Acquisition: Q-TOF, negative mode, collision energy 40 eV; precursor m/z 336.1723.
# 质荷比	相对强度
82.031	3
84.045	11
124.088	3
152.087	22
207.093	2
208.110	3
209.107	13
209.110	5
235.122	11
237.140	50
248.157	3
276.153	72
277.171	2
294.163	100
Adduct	[M-H]-
Neutral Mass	337.1802
Precursor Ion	C17H23FN3O3-
Fragments	294.163 C15H21FN3O2-, 276.153 C15H19FN3O-, 209.110 C11H14FN2O-, 209.107 C14H13N2-, 152.087 C9H11FN-, 84.045 C4H6NO-
Neutral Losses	C2H2O (ketene) to 294.163
Formula	C17H24FN3O3
Rdbe	7
Groups	amide, alcohol, tertiary amine, benzene ring, pyrrolidine, aryl fluoride
Smiles	CC(=O)N1CC(O)CC1C(=O)NCc1ccc(F)c(CN(C)C)c1
